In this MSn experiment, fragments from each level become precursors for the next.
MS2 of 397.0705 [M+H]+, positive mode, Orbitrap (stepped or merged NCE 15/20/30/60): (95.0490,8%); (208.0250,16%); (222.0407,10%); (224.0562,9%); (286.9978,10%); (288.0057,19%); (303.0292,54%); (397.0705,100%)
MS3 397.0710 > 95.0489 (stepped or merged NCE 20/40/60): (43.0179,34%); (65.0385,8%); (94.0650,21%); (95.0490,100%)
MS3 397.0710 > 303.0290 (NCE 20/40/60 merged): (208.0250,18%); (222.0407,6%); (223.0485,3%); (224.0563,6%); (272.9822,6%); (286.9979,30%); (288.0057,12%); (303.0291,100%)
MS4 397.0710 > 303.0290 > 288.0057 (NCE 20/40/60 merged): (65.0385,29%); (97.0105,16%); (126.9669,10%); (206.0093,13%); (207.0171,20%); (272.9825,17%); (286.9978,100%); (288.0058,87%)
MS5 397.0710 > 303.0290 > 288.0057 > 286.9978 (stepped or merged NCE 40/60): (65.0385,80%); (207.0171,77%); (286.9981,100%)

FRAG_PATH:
C17H21N2O3S3+ -(C11H14N2O2S3)-> C6H7O+
C17H21N2O3S3+ -(C6H6O)-> C11H15N2O2S3+ -(CH3)-> C10H12N2O2S3+ -(H)-> C10H11N2O2S3+
{"formula": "C17H20N2O3S3", "smiles": "Cc1ccc(CNS(=O)(=O)c2cc(-c3nc(C(C)(C)C)cs3)cs2)o1"}
